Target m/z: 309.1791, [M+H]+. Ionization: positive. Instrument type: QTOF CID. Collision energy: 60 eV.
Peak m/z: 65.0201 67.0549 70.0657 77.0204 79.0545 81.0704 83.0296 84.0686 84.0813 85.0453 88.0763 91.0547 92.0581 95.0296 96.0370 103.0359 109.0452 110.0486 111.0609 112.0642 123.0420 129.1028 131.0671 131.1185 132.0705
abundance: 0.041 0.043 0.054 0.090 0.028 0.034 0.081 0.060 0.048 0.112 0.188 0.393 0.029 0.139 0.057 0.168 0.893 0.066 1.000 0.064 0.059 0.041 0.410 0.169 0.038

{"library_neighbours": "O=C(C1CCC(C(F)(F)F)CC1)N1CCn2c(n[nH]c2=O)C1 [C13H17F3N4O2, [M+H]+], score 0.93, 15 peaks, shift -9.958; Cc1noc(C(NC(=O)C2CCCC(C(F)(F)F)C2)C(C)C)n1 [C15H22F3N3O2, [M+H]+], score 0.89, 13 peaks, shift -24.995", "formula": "C14H23F3N2O2", "fragments": "131.0671 C7H9F2+, 111.0609 C7H8F+, 109.0452 C7H6F+", "groups": "amide, alcohol, tertiary amine, piperazine, trifluoromethyl", "smiles": "O=C(C1CCCC(C(F)(F)F)C1)N1CCN(CCO)CC1"}
